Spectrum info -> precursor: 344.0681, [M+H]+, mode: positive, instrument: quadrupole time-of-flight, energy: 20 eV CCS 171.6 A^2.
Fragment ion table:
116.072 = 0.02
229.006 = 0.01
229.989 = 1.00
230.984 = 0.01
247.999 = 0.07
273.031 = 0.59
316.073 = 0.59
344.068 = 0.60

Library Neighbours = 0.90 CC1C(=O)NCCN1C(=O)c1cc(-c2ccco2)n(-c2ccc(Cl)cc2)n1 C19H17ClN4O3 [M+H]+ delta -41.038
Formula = C14H12F3N3O2S
Fragments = 316.073 C13H13F3N3OS+, 273.031 C11H8F3N2OS+, 229.989 C9H3F3NOS+
Neutral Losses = CO (carbon monoxide) to 316.073
Groups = amide; lactam; benzene ring; piperazine; thiazole; trifluoromethyl
Smiles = CC1C(=O)NCCN1C(=O)c1cccc2sc(C(F)(F)F)nc12
